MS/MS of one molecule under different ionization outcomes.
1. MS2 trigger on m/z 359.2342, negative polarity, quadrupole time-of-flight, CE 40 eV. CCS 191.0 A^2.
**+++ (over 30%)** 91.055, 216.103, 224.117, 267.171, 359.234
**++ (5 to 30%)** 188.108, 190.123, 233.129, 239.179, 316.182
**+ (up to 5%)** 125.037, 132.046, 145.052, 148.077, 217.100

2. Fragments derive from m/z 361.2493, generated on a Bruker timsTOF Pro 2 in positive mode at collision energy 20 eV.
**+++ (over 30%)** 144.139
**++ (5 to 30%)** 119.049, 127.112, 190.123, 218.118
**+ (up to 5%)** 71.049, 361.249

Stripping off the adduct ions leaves 360.2415 from 359.2342 as [M-H]-, 360.2420 from 361.2493 as [M+H]+.
1. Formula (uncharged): C21H32N2O3
2. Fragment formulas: from the [M-H]- precursor, 267.171 C14H23N2O3-; 224.117 C11H16N2O3-; 216.103 C13H14NO2-; 190.123 C12H16NO-; 91.055 C7H7-
3. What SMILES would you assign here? Cc1ccccc1C(=O)NC(C(=O)NC(C)CCC1CCCO1)C(C)C
